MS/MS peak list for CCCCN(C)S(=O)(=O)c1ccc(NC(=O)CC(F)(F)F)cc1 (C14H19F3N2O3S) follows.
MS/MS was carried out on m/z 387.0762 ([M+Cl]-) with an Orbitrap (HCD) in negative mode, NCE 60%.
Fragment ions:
41.998=999 [CNO-] 65.998=241 92.050=410 [C6H6N-] 108.990=276 [C3F3O-] 155.004=302 181.991=418 [C7H4NO3S-] 201.040=386 211.018=240
